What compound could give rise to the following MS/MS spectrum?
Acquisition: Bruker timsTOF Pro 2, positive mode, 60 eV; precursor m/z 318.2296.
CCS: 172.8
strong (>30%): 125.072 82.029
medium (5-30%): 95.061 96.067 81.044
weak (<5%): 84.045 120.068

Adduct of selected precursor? [M+H]+. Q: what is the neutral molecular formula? C17H27N5O. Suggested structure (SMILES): C(C)N1CCCC(CN(C)Cc2ccon2)C1c1cnn(C)c1.
